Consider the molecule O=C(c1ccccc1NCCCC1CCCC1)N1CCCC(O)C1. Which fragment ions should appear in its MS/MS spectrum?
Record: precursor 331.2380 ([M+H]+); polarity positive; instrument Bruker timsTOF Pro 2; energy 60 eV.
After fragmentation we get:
#  ProductMz  int
1  67.0545  509
2  77.0388  270
3  79.0545  293
4  81.0702  249
5  91.0544  492
6  95.0859  111
7  106.0654  559
8  109.1013  120
9  116.0501  329
10  118.0657  299
11  130.0658  1000
12  134.0607  746
13  143.0738  691
14  144.0813  779
15  146.0606  105
16  212.1445  533
Ion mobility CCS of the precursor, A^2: 185.0
